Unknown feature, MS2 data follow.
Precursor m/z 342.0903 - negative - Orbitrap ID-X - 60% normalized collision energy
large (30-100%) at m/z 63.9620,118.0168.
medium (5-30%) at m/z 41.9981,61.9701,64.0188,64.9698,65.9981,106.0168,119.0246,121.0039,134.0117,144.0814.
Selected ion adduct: [M-H]-
Enter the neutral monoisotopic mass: 343.0991
Parent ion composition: C17H16N3O3S-
Peak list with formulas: 119.0246 C6H3N2O-, 118.0168 C6H2N2O-, 63.9620 O2S-
Looking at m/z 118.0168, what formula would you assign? C6H2N2O-
Seeing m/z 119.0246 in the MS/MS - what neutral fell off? C11H13NO2S
Chemical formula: C17H17N3O3S
From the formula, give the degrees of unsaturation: 11
Predicted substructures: sulfonamide; benzene ring; pyridine
Enter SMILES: Cc1ccc2c(c1)CCC2NS(=O)(=O)c1cnc2onc(C)c2c1
